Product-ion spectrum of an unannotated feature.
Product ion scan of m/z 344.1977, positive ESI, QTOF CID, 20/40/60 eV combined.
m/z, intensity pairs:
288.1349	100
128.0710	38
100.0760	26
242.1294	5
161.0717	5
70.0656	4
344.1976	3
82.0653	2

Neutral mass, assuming [M+H]+: 344.1977 - 1.0073 = 343.1904 Da.
Tolerance 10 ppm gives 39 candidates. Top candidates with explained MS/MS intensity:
C10H27FN7O3P +2.1 ppm, 100%
C19H25N3O3 +2.4 ppm, 100%
C13H26N7O2P +5.4 ppm, 100%
Candidate C19H25N3O3 preferred (+2.4 ppm, RDBE 9); candidates such as C13H26N7O2P achieve the same coverage only with more heteroatom kinds.
Fragment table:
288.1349 C15H18N3O3+, loss of butene (C4H8)
242.1294 C14H16N3O+, loss of C5H10O2
161.0717 C9H9N2O+, loss of C10H17NO2
128.0710 C6H10NO2+, loss of C13H16N2O
100.0760 C5H10NO+, loss of C14H16N2O2
70.0656 C4H8N+, loss of C15H18N2O3; pyrrolinium (proline/pyrrolidine immonium)
Bond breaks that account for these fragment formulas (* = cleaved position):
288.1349 *OC(=O)C1CCCN1Cc1nc2ccccc2c(=O)n1C
242.1294 *C1CCCN1Cc1nc2ccccc2c(=O)n1C
161.0717 *c1nc2ccccc2c(=O)n1C
128.0710 *CN1CCCC1C(=O)O*
What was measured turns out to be Cn1c(CN2CCCC2C(=O)OC(C)(C)C)nc2ccccc2c1=O, i.e. C19H25N3O3.
